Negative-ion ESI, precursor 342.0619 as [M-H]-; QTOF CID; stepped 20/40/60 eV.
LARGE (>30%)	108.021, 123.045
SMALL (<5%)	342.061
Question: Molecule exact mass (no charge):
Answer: 343.0690
Question: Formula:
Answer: C15H15F2NO4S
Question: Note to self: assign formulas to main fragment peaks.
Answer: 123.045 C7H7O2-, 108.021 C6H4O2-
Question: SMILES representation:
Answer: O(CCNS(=O)(=O)c1cc(F)cc(F)c1)c1ccccc1OC
Question: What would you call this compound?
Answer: 3,5-difluoro-N-[2-(2-methoxyphenoxy)ethyl]benzene-1-sulfonamide
